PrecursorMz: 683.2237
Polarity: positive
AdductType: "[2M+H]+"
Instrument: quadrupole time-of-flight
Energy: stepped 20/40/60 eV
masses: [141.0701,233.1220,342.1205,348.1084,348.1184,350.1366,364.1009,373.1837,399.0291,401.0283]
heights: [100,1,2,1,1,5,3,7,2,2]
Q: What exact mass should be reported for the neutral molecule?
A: 341.1086
Q: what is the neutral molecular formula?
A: C19H19NO3S
Q: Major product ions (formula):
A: 141.0701 C11H9+
Q: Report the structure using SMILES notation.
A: O=S(=O)(CCO)c1ccc(NCc2cccc3ccccc23)cc1
